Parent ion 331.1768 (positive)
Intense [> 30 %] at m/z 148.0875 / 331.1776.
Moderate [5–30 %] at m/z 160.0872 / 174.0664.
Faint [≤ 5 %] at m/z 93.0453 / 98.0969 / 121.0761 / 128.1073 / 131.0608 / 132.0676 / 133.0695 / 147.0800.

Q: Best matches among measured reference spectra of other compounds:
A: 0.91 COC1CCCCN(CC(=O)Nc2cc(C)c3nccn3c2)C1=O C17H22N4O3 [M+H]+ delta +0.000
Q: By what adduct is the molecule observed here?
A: [M+H]+
Q: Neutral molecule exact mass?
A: 330.1692
Q: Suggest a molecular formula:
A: C17H22N4O3
Q: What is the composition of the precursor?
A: C17H23N4O3+
Q: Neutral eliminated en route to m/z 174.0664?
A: C8H15NO2
Q: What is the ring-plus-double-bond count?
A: 9
Q: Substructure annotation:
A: amide, lactam, methoxy, pyridine, imidazole
Q: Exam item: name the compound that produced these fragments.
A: 2-(3-methoxy-2-oxoazepan-1-yl)-N-{2-methylimidazo[1,2-a]pyridin-6-yl}acetamide
Q: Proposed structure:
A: COC1CCCCN(CC(=O)Nc2ccc3nc(C)cn3c2)C1=O
Q: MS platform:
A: Bruker timsTOF Pro 2
Q: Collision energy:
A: 20/40/60 eV combined
Q: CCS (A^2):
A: 184.2
